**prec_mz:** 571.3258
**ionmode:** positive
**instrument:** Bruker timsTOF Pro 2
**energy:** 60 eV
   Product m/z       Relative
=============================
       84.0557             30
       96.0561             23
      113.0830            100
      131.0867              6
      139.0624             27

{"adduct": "[2M+H]+", "neutral_mass": "285.1590", "formula": "C15H19N5O", "smiles": "Cn1ncnc1CNC(=O)NC1CC(c2ccccc2)C1", "name": "1-[(1-methyl-1H-1,2,4-triazol-5-yl)methyl]-3-(3-phenylcyclobutyl)urea"}
